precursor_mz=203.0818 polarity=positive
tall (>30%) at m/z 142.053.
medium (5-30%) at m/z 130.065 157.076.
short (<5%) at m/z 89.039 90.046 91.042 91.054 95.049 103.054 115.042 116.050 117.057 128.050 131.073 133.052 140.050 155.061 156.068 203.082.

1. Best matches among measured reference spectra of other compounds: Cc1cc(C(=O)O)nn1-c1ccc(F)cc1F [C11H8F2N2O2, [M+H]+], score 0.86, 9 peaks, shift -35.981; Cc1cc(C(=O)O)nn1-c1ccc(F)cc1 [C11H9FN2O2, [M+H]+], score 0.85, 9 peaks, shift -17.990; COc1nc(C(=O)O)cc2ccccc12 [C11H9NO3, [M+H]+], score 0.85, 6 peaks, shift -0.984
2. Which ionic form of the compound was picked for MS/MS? [M+H]+
3. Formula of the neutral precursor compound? C11H10N2O2
4. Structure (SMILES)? Cn1cc(-c2ccccc2)nc1C(=O)O
5. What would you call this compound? 1-methyl-4-phenyl-1H-Imidazole-2-carboxylic acid
6. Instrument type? Orbitrap ID-X
7. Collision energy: NCE 60%
